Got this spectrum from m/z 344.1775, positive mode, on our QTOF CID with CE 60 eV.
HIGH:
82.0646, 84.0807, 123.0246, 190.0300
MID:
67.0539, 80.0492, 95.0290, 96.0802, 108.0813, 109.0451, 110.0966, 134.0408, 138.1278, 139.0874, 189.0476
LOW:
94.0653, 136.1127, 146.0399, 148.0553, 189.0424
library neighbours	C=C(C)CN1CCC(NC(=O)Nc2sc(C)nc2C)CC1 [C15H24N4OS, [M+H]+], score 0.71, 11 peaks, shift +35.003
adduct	[M+H]+
neutral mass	343.1696
formula	C19H22FN3O2
smiles	O=C(NC1CCN(CC2CC2)CC1)c1cc(-c2ccc(F)cc2)on1
